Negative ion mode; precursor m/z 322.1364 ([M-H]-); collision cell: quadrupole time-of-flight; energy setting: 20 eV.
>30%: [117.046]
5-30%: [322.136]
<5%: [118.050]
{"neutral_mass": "323.1434", "formula": "C19H18FN3O", "fragments": "117.046 C7H5N2-", "groups": "amide; benzene ring; imidazole; aryl fluoride", "smiles": "O=C(NCCn1cnc2ccccc21)C1(c2ccc(F)cc2)CC1"}
